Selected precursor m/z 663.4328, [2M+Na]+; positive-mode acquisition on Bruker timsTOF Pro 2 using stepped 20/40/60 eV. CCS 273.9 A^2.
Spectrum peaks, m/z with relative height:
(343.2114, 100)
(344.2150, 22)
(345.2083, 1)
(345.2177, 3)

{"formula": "C17H28N4O2", "precursor_ion": "C34H56N8NaO4+", "fragments": "343.2114 C17H28N4NaO2+"}
